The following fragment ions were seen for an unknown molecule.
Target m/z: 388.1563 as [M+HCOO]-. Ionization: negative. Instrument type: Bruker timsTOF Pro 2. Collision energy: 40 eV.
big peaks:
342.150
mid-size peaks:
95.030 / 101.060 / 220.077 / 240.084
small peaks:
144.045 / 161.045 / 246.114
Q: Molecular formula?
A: C20H22FNO3
Q: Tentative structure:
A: O=C(NCc1cccc(COC2CCOCC2)c1)c1ccc(F)cc1
